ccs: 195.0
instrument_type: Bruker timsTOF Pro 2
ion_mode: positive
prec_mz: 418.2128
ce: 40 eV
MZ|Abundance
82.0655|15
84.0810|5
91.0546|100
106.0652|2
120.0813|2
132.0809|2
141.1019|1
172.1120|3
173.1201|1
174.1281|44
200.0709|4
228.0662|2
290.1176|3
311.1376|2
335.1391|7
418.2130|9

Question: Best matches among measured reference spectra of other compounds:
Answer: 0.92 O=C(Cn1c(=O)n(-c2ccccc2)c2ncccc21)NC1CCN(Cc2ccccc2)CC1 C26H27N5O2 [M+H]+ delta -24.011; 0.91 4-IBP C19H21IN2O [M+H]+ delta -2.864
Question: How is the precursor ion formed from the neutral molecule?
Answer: [M+H]+
Question: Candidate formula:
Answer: C25H27N3O3
Question: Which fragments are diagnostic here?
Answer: 91.0546 = benzyl/tropylium, 84.0810 = tetrahydropyridinium (piperidine type)
Question: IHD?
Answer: 14
Question: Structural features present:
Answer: amide, tertiary amine, benzene ring, pyridine, piperidine
Question: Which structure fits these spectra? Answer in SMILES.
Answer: O=C(COc1ccc(Oc2ccccn2)cc1)NC1CCN(Cc2ccccc2)CC1
